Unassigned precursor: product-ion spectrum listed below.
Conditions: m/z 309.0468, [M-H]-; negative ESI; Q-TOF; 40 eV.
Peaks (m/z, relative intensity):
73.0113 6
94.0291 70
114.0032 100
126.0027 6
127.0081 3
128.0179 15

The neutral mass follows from [M-H]- as 309.0468 + 1.0073 = 310.0541 Da.
Candidates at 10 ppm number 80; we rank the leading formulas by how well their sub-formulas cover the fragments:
C12H8F6N2O 0.0 ppm, 100%
C14H15ClN2O2S -0.6 ppm, 100%
C10H5F3N8O +0.8 ppm, 100%
C9H16Cl2N6S +2.1 ppm, 100%
C10H13F3N4S2 +2.3 ppm, 100%
Coverage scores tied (C14H15ClN2O2S, C12H8F6N2O); formula set to C14H15ClN2O2S (-0.6 ppm, RDBE 8).
Taking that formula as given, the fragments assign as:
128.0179 C5H6NOS-, loss of C9H8ClNO
126.0027 C5H4NOS-, loss of C9H10ClNO
114.0032 C4H4NOS-, loss of C10H10ClNO
Rough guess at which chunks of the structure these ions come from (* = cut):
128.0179 *Cn1c(C)csc1=O
126.0027 *Cn1c(C)csc1=O
114.0032 *n1c(C)csc1=O
Identified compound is N-[1-(3-chlorophenyl)ethyl]-2-(4-methyl-2-oxo-2,3-dihydro-1,3-thiazol-3-yl)acetamide; C14H15ClN2O2S; Cc1csc(=O)n1CC(=O)NC(C)c1cccc(Cl)c1
